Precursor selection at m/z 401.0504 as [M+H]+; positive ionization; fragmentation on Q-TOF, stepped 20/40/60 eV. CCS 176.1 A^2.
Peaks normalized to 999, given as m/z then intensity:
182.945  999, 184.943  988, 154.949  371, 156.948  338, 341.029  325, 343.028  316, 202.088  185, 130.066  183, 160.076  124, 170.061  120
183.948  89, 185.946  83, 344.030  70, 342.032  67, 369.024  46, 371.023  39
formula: C19H17BrN2O3
name: methyl (2R)-2-[(2-bromophenyl)formamido]-3-(1H-indol-3-yl)propanoate
smiles: O(C)C(=O)C(Cc1c[nH]c2ccccc12)NC(=O)c1ccccc1Br
